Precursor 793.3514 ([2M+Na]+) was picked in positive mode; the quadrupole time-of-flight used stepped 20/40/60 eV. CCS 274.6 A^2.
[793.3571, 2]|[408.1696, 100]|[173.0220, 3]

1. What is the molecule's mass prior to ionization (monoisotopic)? 385.1802
2. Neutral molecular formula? C21H24FN3O3
3. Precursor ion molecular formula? C42H48F2N6NaO6+
